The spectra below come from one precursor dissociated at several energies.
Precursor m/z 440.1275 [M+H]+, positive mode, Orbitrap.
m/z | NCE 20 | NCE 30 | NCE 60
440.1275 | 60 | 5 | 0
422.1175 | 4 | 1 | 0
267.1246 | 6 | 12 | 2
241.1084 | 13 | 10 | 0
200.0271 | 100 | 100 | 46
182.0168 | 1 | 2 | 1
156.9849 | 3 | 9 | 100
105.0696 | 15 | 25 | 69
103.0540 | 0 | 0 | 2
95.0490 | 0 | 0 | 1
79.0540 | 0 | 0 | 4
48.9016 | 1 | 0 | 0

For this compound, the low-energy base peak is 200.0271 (C9H8ClFNO+) and the high-energy base peak is 156.9849 (C7H3ClFO+).
What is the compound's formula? C22H19ClFN5O2. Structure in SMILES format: c1c(C)cccc1Cn1cnc2c(cnn2CCNC(=O)c2c(F)cccc2Cl)c1=O.
